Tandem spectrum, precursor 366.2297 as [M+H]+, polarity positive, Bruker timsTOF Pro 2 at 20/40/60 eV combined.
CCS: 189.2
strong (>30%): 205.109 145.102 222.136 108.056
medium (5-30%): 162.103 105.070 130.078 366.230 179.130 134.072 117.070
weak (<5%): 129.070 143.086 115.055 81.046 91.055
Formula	C21H27N5O
Smiles	Cc1ccc2c(c1)C(NC(=O)NC1CCN(c3cccnn3)CC1)CCC2
